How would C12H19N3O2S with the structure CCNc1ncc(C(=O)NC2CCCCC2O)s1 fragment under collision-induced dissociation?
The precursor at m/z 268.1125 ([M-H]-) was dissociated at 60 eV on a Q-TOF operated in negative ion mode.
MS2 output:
97.9947 100 C3H2N2S-
99.0023 31 C3H3N2S-
93.0091 20
65.0149 15
161.0720 8
96.9867 7 C3HN2S-
206.0919 7
65.9990 5 C3NO-
239.0722 4 C10H13N3O2S-
124.9815 4 C4HN2OS-
107.0132 4
126.0030 3 C5H4NOS-
Ion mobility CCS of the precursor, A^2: 167.7
